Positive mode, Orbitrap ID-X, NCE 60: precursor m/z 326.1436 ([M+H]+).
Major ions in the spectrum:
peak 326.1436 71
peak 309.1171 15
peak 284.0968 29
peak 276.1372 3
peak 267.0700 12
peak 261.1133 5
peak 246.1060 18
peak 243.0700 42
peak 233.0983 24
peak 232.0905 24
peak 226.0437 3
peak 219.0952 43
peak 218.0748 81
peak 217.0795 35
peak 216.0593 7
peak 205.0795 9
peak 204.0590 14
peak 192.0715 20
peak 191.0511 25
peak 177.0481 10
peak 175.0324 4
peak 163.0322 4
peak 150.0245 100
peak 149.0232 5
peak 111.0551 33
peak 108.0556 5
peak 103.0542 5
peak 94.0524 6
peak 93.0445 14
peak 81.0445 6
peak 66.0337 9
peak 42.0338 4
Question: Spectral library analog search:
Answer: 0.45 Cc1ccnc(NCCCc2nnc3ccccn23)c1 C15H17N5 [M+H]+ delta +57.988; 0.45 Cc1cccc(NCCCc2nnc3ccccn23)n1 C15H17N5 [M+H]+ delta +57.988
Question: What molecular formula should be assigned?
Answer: C17H19N5S
Question: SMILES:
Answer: Cc1nc(NCc2cnccn2)c2c3c(sc2n1)CC(C)CC3
